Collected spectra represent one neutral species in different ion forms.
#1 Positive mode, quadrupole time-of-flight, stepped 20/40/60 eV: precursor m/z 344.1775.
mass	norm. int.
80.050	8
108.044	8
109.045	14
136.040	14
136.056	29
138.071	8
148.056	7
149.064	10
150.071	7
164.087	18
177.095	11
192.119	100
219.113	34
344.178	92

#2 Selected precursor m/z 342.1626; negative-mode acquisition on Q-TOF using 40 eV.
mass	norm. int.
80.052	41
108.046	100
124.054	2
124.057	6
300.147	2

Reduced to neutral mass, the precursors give 343.1702 from 344.1775 as [M+H]+, 343.1699 from 342.1626 as [M-H]-.
Q: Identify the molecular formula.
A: C19H22FN3O2
Q: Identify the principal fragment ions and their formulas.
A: from the [M+H]+ precursor, 219.113 C12H15N2O2+, 192.119 C12H15FN+, 164.087 C10H11FN+, 136.056 C8H7FN+, 109.045 C7H6F+
Q: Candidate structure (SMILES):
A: Cc1cc(F)ccc1N1CCCC(NC(=O)c2ccn(C)c(=O)c2)C1
